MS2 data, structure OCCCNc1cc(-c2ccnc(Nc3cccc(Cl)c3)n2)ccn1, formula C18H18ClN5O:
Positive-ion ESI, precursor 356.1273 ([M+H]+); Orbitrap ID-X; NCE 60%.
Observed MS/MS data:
119.0604 5
130.0525 18
131.0604 7
146.0713 9
159.0791 6
220.0873 9
241.0402 7
245.0823 27
246.0901 59
247.0979 8
254.0477 7
262.1089 7
274.1087 7
281.0592 55
283.0748 13
296.0700 52
298.0855 42
310.0854 100
322.0856 7
338.1166 7
